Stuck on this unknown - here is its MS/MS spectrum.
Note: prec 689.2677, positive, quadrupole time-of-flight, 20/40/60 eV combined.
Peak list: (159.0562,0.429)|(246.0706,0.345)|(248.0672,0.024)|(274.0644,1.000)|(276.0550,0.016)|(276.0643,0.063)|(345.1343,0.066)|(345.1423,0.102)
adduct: [2M+H]+
formula: C17H20N4O2S
smiles: C1CCCN1C(=O)C1CSCN1C(=O)c1cn2ccc(C)cc2n1
